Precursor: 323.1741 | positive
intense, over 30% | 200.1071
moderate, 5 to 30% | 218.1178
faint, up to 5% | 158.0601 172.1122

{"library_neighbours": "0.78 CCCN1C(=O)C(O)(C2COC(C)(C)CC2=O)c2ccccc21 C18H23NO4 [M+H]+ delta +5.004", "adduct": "[M+H]+", "formula": "C20H22N2O2", "smiles": "COc1ccccc1NC(=O)c1ccccc1N=C1CCCCC1", "name": "2-(cyclohexylideneamino)-N-(2-methoxyphenyl)benzamide", "instrument": "Orbitrap ID-X", "collision_energy": "NCE 30"}
